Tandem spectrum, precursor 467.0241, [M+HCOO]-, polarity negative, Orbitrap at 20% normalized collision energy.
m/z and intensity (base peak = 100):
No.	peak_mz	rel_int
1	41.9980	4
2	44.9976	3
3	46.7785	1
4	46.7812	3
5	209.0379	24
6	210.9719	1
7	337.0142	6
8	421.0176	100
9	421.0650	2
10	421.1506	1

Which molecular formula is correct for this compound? C19H16Cl2N2O3S. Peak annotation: 421.0176 C19H15Cl2N2O3S-, 337.0142 C15H11Cl2N2O3-, 41.9980 CNO-. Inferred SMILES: c1ccsc1C(=O)NCCCNC(=O)c1ccc(-c2ccc(Cl)c(Cl)c2)o1.
